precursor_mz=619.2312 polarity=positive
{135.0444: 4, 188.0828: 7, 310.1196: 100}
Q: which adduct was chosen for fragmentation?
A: [2M+H]+
Q: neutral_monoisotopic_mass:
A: 309.1113
Q: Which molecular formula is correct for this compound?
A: C17H15N3O3
Q: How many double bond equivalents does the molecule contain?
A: 12
Q: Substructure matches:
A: nitrile; urea; benzene ring
Q: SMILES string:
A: N#Cc1cccc(CNC(=O)NCc2ccc3c(c2)OCO3)c1
Q: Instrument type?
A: Bruker timsTOF Pro 2
Q: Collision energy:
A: 20 eV
Q: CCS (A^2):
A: 232.6
